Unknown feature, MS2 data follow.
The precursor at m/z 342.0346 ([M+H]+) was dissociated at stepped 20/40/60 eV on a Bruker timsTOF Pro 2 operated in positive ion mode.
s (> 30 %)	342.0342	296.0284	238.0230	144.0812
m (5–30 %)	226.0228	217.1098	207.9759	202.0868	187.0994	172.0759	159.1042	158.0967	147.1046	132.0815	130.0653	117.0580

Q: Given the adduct [M+H]+, what is the neutral mass? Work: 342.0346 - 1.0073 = 341.0273 Da.
Allowing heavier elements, C14H16BrNO4 fits at +3.1 ppm (RDBE 7).
Observed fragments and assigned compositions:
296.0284 C13H15BrNO2+, loss of formic acid (or H2O + CO) (CH2O2)
238.0230 C11H13BrN+, loss of C3H4O4
187.0994 C12H13NO+, loss of C2H4BrO3
159.1042 C11H13N+, loss of C3H4BrO4
144.0812 C10H10N+, loss of C4H7BrO4
Which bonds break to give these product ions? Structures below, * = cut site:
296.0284 *COCC(=O)N1CC(C)(C)c2cc(Br)ccc21
187.0994 *CC(=O)N1CC(C)(C)c2cc(*)ccc21
144.0812 *c1ccc2c(c1)C(C)(C)CN2*
Record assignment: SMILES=CC1(C)CN(C(=O)COCC(=O)O)c2ccc(Br)cc21; formula=C14H16BrNO4
